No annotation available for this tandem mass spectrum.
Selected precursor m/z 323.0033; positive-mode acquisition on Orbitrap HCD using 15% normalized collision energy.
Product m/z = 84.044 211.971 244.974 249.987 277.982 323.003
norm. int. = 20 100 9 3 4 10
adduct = [M+H]+
neutral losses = CH3NO (formamide (or NH3 + CO)) to 277.982
formula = C13H11BrN2O3
groups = lactam; imide; benzene ring; aryl bromide
smiles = O=C1CCC(N2Cc3c(Br)cccc3C2=O)C(=O)N1
